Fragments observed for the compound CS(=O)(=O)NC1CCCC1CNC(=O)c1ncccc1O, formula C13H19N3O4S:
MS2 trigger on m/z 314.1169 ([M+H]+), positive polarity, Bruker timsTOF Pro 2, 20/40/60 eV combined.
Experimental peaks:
strong [>30%]: 94.029,122.024,314.118
medium [5-30%]: 79.055,81.070,98.097,139.050,151.051,193.101,219.113,296.107
weak [<5%]: 77.039,112.040,121.040,176.075,217.121
